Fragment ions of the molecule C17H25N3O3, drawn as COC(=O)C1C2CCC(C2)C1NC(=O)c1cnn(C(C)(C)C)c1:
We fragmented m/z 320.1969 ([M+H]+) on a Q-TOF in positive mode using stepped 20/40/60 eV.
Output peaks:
- large, >30%: 95.025; 151.087; 288.171
- medium, 5-30%: 320.197
- small, <5%: 121.065
